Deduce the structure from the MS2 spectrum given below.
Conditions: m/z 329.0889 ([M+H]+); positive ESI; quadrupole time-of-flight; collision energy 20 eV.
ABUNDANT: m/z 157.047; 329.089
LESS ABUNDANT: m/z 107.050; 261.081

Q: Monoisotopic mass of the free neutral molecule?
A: 328.0806
Q: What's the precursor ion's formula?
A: C13H15F2N4O2S+
Q: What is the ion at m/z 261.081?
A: C12H13N4OS+
Q: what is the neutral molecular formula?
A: C13H14F2N4O2S
Q: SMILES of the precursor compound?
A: C(C(N)=O)n1c(C)nnc1SCc1ccc(OC(F)F)cc1
